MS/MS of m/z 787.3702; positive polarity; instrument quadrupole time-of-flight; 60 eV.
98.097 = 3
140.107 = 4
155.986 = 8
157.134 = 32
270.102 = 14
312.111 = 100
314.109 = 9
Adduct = [2M+H]+
Neutral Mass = 393.1819
Formula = C20H28ClN3O3
Rdbe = 8
Smiles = CC(=O)N1CCC(CNC(=O)c2cnc(OC3CCCCC3)c(Cl)c2)CC1
